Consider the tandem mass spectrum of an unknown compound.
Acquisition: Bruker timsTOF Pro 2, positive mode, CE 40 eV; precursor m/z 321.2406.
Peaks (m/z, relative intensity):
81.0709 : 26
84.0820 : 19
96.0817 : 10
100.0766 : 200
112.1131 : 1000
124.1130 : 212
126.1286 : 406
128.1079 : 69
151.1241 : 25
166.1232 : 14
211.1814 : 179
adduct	[M+H]+
fragments	211.1814 C12H23N2O+, 128.1079 C7H14NO+, 126.1286 C8H16N+, 124.1130 C8H14N+, 112.1131 C7H14N+, 100.0766 C5H10NO+
diagnostic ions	100.0766 = methylene-morpholinium
formula	C16H28N6O
rdbe	6
smiles	CC(c1nnnn1C1CC1)N1CCCCC1CN1CCOCC1
name	4-({1-[1-(1-cyclopropyl-1H-1,2,3,4-tetrazol-5-yl)ethyl]piperidin-2-yl}methyl)morpholine
